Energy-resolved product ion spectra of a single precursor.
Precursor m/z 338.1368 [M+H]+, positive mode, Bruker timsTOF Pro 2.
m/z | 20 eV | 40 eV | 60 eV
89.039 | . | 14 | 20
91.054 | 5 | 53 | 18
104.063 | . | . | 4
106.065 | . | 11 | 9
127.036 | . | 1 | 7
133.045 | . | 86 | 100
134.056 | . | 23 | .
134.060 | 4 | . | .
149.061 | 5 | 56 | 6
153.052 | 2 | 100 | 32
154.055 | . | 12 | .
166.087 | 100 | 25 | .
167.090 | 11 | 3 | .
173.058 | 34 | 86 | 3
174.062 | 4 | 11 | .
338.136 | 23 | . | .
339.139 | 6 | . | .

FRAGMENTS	173.058 C9H8F3+; 166.087 C9H12NO2+; 149.061 C9H9O2+; 106.065 C7H8N+; 91.054 C7H7+; 89.039 C7H5+
FORMULA	C18H18F3NO2
SMILES	COCc1ccc(C(=O)NC(C)c2cccc(C(F)(F)F)c2)cc1
